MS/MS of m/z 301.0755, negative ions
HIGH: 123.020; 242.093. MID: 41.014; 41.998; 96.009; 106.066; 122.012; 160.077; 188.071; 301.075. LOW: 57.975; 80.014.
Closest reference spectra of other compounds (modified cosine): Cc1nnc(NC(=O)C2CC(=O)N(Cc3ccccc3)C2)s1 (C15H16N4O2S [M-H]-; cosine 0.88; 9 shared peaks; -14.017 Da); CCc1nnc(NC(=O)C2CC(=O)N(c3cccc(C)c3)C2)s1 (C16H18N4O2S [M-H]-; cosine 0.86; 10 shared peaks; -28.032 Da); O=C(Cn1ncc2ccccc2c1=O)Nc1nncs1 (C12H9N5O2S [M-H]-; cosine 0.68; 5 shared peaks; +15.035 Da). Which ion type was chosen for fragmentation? [M-H]-. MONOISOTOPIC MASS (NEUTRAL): 302.0837. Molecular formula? C14H14N4O2S. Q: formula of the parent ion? C14H13N4O2S-. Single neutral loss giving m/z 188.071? C3H3N3S. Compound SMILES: Cc1ccc(N2CC(C(=O)Nc3nncs3)CC2=O)cc1. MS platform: Orbitrap ID-X, MSn scans merged into one pseudo-MS2. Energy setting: NCE 20/30/40/60 merged.
